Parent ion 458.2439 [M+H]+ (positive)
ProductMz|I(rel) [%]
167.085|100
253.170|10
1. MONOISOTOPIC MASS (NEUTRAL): 457.2365
2. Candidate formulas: C28H31N3O3 (+0.2 ppm), C20H41ClFN3OS2 (+0.6 ppm), C17H36FN5O6S (-0.9 ppm), C19H41FN3O2PS2 (+1.0 ppm), C13H29F6N9O2 (+3.9 ppm); 63 CHNOPSFCl formulas within 5 ppm
3. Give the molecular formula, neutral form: C28H31N3O3
4. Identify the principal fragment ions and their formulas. 253.170 C17H21N2+, 167.085 C13H11+
5. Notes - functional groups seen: ester; methoxy; tertiary amine; urea; benzene ring; piperazine
6. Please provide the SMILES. COC(=O)C(Cc1ccccc1)NC(=O)N1CCN(C(c2ccccc2)c2ccccc2)CC1
7. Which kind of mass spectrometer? Orbitrap ID-X
8. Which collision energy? NCE 15
